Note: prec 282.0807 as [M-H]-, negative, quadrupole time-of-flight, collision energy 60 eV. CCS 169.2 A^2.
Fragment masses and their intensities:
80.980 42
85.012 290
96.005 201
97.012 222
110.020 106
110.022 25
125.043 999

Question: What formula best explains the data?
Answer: C13H17NO4S
Question: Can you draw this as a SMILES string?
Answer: CCc1cc(C(=O)N2CCOCC2C(=O)O)sc1C
